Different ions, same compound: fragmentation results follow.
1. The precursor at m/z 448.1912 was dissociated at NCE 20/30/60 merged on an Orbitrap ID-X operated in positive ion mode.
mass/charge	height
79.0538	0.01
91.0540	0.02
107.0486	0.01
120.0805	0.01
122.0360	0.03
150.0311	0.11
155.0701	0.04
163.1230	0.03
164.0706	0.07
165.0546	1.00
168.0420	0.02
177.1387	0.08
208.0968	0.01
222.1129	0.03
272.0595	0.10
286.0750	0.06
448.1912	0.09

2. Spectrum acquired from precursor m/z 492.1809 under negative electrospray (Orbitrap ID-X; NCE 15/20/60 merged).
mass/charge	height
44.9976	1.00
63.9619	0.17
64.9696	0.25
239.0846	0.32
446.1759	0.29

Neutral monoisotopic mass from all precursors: 447.1839 from 448.1912 as [M+H]+, 447.1827 from 492.1809 as [M+HCOO]-.
Anyone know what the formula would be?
C22H29N3O5S
Assign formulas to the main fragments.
from the [M+HCOO]- precursor, 446.1759 C22H28N3O5S-, 64.9696 HO2S-, 63.9619 O2S-
Assigned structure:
COc1cccc(OC)c1C(=O)NCCS(=O)(=O)N1CCN(Cc2ccccc2)CC1
